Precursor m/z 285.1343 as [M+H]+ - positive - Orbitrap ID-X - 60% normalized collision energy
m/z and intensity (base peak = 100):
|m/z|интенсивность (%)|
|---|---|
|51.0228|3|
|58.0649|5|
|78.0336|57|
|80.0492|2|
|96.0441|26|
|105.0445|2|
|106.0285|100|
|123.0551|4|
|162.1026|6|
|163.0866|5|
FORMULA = C15H16N4O2
RDBE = 10
SMILES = CC(CNC(=O)c1cccnc1)NC(=O)c1cccnc1
NAME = Nicaraven
